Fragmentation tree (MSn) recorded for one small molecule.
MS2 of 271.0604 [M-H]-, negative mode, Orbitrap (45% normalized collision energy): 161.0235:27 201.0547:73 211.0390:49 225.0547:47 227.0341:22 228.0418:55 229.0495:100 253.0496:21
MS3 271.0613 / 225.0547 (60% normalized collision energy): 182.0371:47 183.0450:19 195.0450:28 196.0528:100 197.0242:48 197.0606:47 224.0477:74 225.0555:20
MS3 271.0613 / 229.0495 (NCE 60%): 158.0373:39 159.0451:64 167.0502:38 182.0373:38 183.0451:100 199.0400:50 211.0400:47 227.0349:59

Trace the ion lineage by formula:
C15H11O5-, minus CH2O2 gives C14H9O3-
C15H11O5-, minus C2H2O gives C13H9O4-
Empirical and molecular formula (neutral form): C15H12O5. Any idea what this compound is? Protosappanin A. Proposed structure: c1c(O)c(O)cc2c1-c1ccc(O)cc1OCC(=O)C2.
